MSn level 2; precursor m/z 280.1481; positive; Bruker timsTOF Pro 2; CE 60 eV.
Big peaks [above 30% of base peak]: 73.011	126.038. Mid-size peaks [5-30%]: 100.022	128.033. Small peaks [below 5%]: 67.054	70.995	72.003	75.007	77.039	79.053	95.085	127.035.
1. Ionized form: [M+H]+
2. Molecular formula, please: C14H21N3OS
3. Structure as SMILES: Cc1csc(C(C)NC(=O)NCC2CC=CCC2)n1
